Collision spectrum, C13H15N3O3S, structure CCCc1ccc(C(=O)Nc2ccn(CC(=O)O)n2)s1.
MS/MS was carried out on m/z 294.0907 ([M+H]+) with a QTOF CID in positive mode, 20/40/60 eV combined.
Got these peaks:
85.012 (14), 94.996 (5), 96.004 (37), 122.036 (53), 123.999 (32), 127.059 (64), 153.038 (100), 168.041 (28), 247.042 (8), 248.086 (10), 276.081 (45), 294.091 (85)
Collision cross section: 171.9
